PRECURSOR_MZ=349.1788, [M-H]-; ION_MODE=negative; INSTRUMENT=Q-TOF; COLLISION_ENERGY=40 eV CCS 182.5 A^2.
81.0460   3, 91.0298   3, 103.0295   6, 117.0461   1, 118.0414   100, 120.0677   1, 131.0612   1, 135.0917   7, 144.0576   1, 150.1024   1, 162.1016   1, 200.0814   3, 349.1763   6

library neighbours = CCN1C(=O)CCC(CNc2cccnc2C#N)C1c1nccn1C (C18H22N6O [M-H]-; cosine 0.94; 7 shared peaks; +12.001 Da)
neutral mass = 350.1855
formula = C19H22N6O
fragments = 135.0917 C8H11N2-, 118.0414 C6H4N3-, 103.0295 C6H3N2-
smiles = Cn1ccnc1C1C(CNc2cccnc2C#N)CCC(=O)N1C1CC1
